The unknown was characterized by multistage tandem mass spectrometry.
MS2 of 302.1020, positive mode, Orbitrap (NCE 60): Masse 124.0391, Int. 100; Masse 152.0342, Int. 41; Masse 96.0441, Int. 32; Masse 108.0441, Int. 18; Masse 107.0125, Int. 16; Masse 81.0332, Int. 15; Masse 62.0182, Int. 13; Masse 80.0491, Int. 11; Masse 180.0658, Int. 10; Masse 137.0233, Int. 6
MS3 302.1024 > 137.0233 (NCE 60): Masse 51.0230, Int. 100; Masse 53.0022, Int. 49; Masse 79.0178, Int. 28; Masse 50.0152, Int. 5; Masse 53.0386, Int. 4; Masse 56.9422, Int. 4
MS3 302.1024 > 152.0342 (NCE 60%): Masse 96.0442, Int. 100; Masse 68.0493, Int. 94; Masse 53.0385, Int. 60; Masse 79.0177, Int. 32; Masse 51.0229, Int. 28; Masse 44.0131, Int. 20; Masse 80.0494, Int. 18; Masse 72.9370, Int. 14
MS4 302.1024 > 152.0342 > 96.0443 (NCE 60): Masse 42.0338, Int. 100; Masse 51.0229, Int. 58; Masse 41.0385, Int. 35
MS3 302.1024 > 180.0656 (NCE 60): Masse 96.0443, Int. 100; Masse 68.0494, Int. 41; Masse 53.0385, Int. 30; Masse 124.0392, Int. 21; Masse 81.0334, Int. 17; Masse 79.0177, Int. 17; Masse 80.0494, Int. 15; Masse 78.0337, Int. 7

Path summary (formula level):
C16H16NO5+ -(C9H11NO2)-> C7H5O3+
C16H16NO5+ -(C9H10O2)-> C7H6NO3+ -(C2O2)-> C5H6NO+
C16H16NO5+ -(C7H6O2)-> C9H10NO3+
adduct	[M+H]+
formula	C16H15NO5
smiles	CCOC(=O)c1ccc(Oc2ccc3c(c2)OCO3)c(N)c1
